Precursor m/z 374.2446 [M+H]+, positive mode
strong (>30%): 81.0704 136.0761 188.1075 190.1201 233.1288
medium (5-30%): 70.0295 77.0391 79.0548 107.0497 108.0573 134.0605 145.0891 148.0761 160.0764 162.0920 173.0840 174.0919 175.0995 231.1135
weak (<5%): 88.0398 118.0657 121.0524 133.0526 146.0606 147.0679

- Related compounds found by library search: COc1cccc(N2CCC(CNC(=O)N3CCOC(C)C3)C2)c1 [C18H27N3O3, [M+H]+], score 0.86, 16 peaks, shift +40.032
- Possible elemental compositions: C21H31N3O3 (+2.1 ppm), C15H33F2N3O5 (-4.0 ppm), C16H32ClN7O (+4.4 ppm), C19H28FN7 (-4.6 ppm), C18H32F5NO (-8.3 ppm); 29 CHNOPSFCl formulas within 10 ppm
- Formula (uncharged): C21H31N3O3
- Which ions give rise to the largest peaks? 233.1288 C13H17N2O2+; 188.1075 C12H14NO+; 175.0995 C11H13NO+; 162.0920 C10H12NO+; 136.0761 C8H10NO+; 134.0605 C8H8NO+; 81.0704 C6H9+; 79.0548 C6H7+
- Output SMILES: c1ccc(OC)cc1N1CCC(CNC(=O)N2CCOCC3(CCC3)C2)C1
- Instrument: Bruker timsTOF Pro 2
- Collision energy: 60 eV
- CCS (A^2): 191.0
